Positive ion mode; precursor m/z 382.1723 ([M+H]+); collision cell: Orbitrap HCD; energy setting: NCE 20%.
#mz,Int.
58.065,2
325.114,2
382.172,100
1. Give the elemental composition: C22H21F2N3O
2. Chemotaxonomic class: Piperazines
3. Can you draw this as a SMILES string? CN1CCN(c2ccc(-c3ccncc3-c3cc(F)c(O)c(F)c3)cc2)CC1
